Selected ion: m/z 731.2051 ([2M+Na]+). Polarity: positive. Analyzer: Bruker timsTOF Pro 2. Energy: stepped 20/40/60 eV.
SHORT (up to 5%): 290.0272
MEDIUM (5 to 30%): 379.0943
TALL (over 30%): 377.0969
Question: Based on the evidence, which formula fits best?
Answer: C16H22N2O3S2
